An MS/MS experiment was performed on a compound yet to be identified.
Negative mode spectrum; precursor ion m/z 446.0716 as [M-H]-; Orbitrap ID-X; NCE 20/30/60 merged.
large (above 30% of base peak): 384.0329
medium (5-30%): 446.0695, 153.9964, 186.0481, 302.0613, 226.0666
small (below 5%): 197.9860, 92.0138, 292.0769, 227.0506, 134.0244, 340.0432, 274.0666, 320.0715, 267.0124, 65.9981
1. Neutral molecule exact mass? 447.0788
2. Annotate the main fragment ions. 384.0329 C19H11FNO5S-, 197.9860 C7H4NO4S-, 186.0481 C12H7FO-, 153.9964 C6H4NO2S-
3. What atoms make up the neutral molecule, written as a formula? C21H18FNO7S
4. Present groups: ester; phenol; alcohol; aniline nitrogen; sulfonamide; benzene ring; aryl fluoride
5. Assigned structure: O=C(OCCO)c1ccc(NS(=O)(=O)c2cccc(-c3cc(F)ccc3O)c2)cc1O
